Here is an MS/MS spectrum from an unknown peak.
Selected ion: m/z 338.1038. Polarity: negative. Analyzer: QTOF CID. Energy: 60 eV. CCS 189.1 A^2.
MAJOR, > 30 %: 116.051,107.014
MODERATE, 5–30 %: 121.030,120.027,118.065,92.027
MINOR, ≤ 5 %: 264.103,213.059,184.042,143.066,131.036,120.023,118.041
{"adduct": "[M-H]-", "formula": "C19H17NO5", "smiles": "O=C(O)c1ccc2c(c1)CCN2C(=O)c1ccc2c(c1)OCCCO2"}
